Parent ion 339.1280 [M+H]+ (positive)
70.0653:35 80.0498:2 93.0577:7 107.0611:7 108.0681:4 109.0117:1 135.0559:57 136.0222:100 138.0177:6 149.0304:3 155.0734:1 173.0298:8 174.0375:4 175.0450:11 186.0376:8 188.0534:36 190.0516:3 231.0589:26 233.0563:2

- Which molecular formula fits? C18H18N4OS
- Which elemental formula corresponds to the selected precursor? C18H19N4OS+
- Assign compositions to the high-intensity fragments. 231.0589 C12H11N2OS+, 188.0534 C11H10NS+, 186.0376 C11H8NS+, 175.0450 C10H9NS+, 173.0298 C10H7NS+, 136.0222 C7H6NS+, 135.0559 C7H7N2O+, 70.0653 C4H8N+
- Sum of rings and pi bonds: 12
- Which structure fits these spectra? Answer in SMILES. O=C(NCc1ccncc1)N1CCCC1c1nc2ccccc2s1
- MS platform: Bruker timsTOF Pro 2
- Collision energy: 40 eV
- Collision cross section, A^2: 180.3
